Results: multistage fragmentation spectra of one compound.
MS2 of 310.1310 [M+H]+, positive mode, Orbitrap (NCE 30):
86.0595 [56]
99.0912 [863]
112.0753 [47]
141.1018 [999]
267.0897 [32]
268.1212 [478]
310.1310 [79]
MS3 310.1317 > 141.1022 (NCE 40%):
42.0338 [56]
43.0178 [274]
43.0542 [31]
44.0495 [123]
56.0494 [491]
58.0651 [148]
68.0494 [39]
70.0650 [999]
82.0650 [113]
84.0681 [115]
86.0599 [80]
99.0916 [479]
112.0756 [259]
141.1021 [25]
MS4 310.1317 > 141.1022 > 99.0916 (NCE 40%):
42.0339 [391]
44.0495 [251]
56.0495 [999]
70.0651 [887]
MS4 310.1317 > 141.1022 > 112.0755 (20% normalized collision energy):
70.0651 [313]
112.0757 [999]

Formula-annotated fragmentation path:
C15H21ClN3O2+ -(C8H8ClNO)-> C7H13N2O+ -(C2H2O)-> C5H11N2+
C15H21ClN3O2+ -(C8H8ClNO)-> C7H13N2O+ -(CH3N)-> C6H10NO+
formula	C15H20ClN3O2
smiles	CC(=O)N1CCN(CC(=O)Nc2cc(Cl)ccc2C)CC1
